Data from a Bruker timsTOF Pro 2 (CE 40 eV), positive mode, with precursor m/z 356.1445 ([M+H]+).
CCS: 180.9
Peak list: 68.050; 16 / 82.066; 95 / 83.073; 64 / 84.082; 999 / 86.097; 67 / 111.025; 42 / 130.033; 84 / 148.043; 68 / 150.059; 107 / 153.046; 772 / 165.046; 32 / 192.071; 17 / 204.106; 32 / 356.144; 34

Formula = C16H22FN3O3S
Smiles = CC(C)CS(=O)(=O)N1CCC(Nc2nc3cc(F)ccc3o2)CC1
